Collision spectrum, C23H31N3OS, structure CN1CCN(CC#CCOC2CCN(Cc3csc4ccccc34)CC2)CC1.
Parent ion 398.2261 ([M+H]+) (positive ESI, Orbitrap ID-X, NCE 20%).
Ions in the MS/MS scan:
picco 82.065: 7 C5H8N+ | picco 98.083: 3 C5H10N2+ | picco 147.026: 77 C9H7S+ | picco 149.107: 8 C9H13N2+ | picco 151.122: 3 C9H15N2+ | picco 167.117: 3 C9H15N2O+ | picco 169.133: 11 C9H17N2O+ | picco 250.191: 3 C14H24N3O+ | picco 398.226: 100 C23H32N3OS+
